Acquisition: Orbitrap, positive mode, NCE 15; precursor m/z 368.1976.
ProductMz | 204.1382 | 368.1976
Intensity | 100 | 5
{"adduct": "[M+H]+", "formula": "C21H25N3O3", "fragments": "204.1382 C13H18NO+", "groups": "amide, lactam, benzene ring", "smiles": "c1cc2c(cc1NC(=O)CC1(Cn3cccc3)CCCCC1)OCC(=O)N2", "name": "N-(3-oxo-3,4-dihydro-2H-1,4-benzoxazin-7-yl)-2-[1-(1H-pyrrol-1-ylmethyl)cyclohexyl]acetamide"}
